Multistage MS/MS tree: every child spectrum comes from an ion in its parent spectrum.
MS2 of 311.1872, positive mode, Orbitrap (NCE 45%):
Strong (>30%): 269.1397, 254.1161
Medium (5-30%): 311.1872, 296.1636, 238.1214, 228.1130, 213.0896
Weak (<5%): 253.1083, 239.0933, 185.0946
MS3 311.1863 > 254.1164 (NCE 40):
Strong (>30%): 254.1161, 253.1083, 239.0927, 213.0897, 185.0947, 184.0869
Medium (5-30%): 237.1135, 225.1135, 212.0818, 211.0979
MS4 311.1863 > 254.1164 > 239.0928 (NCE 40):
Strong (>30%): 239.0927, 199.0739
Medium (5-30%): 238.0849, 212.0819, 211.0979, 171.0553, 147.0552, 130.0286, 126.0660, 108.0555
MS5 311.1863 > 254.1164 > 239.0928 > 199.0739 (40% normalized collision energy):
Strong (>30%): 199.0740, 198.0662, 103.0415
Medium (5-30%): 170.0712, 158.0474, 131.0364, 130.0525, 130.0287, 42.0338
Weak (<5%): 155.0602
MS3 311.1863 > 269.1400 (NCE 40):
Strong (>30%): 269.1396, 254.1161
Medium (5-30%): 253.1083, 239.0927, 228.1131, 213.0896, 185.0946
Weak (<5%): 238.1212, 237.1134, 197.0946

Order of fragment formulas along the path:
C18H23N4O+ -(C4H9)-> C14H14N4O+ -(CH3)-> C13H11N4O+ -(C2H2N)-> C11H9N3O+
C18H23N4O+ -(C3H6)-> C15H17N4O+
adduct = [M+H]+
formula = C18H22N4O
smiles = COc1ccccc1-c1c(C)nn2c(NC(C)C)cc(C)nc12
